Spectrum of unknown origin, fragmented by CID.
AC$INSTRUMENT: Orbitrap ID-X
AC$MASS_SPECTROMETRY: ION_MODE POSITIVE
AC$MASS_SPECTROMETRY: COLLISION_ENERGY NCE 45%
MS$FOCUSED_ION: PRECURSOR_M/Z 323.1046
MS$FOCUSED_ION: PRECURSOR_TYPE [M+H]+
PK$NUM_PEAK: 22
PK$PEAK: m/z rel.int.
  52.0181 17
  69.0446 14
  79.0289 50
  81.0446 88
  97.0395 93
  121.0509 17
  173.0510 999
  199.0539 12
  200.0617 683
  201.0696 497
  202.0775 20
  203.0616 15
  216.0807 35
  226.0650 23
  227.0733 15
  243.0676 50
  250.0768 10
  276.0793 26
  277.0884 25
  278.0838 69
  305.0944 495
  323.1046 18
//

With [M+H]+ as the ion type, we get M = 323.1046 - 1.0073 = 322.0973.
Q: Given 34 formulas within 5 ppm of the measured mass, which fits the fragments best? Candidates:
C9H19N6O3PS -1.2 ppm, 99%
C16H11FN6O -1.6 ppm, 99%
C10H19ClN6O2S -1.7 ppm, 99%
Tied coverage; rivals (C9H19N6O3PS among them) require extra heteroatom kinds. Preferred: C16H11FN6O, -1.6 ppm, RDBE 14.
Can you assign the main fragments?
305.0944 C16H10FN6+, loss of water (H2O)
243.0676 C12H8FN4O+, loss of C4H4N2
200.0617 C11H7FN3+, loss of C5H5N3O
81.0446 C4H5N2+, loss of C12H7FN4O
79.0289 C4H3N2+, loss of C12H9FN4O
Structural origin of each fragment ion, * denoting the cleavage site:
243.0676 *C(=O)NNc1nc2cc(F)ccc2n2cccc12
200.0617 *Nc1nc2cc(F)ccc2n2cccc12
81.0446 *c1cnccn1
79.0289 *c1cnccn1
Note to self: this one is O=C(NNc1nc2cc(F)ccc2n2cccc12)c1cnccn1, C16H11FN6O.
Chemotaxonomic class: Diazanaphthalenes / Benzodiazines
